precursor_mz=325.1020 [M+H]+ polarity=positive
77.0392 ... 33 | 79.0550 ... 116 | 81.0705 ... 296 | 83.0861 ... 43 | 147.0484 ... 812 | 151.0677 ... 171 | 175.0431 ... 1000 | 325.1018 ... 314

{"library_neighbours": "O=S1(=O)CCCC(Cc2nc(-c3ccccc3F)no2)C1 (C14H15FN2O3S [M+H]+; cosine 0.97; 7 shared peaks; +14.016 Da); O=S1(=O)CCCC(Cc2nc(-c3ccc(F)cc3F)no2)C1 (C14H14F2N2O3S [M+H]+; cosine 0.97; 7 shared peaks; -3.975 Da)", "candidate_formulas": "C15H17FN2O3S (+1.0 ppm), C16H10F2N6 (+3.8 ppm), C10H13ClN10O (-4.7 ppm), C12H18ClF5O2 (+9.8 ppm); 73 CHNOPSFCl formulas within 10 ppm", "formula": "C15H17FN2O3S", "rdbe": "8", "groups": "sulfone; benzene ring; aryl fluoride", "name": "3-{[3-(2-fluoro-5-methylphenyl)-1,2,4-oxadiazol-5-yl]methyl}-1lambda6-thiane-1,1-dione", "smiles": "Cc1ccc(F)c(-c2noc(CC3CCCS(=O)(=O)C3)n2)c1", "instrument": "Bruker timsTOF Pro 2", "collision_energy": "20/40/60 eV combined", "ccs": "169.3"}
